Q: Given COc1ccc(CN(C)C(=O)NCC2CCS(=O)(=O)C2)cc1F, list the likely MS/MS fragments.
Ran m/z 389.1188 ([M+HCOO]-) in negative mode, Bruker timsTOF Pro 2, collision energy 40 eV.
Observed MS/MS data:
high: m/z 125.0407 174.0235
mid: m/z 63.9627 78.9854 90.9850 110.0170 110.0606 343.1136
low: m/z 114.0379 116.9999 126.0012 279.1506
Collision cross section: 189.7
